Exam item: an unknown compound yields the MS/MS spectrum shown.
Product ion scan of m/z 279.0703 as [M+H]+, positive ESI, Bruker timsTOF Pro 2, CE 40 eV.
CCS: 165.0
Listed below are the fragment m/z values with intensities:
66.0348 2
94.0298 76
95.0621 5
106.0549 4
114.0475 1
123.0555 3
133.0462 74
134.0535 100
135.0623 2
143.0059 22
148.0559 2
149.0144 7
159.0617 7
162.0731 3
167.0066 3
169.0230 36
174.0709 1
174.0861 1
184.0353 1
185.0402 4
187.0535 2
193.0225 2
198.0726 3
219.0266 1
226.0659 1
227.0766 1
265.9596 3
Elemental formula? C14H12ClFN2O. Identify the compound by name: N-[(1R,2S)-2-(4-chloro-3-fluorophenyl)cyclopropyl]-1-cyanocyclopropane-1-carboxamide. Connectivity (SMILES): N#CC1(C(=O)NC2CC2c2ccc(Cl)c(F)c2)CC1.
